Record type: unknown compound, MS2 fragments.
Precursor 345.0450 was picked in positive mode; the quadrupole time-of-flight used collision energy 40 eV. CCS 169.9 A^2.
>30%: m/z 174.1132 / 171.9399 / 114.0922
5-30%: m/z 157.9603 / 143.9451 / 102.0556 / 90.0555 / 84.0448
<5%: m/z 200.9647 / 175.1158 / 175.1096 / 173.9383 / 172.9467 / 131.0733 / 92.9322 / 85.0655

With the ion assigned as [M+H]+, the free molecule has mass 345.0450 - 1.0073 = 344.0377.
The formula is C13H17BrN2O4 (+1.6 ppm, RDBE 6).
Interpretation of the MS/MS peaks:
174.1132 C8H16NO3+, loss of C5H2BrNO
171.9399 C5H3BrNO+, loss of C8H15NO3
114.0922 C6H12NO+, loss of C7H6BrNO3
102.0556 C4H8NO2+, loss of C9H10BrNO2
84.0448 C4H6NO+, loss of C9H12BrNO3
The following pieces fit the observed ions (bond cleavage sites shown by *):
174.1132 *N(CCC(=O)O)C1CCOCC1
171.9399 *C(=O)c1cc(Br)c[nH]1
114.0922 *CN(*)C1CCOCC1
Match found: C13H17BrN2O4 / O=C(O)CCN(C(=O)c1cc(Br)c[nH]1)C1CCOCC1
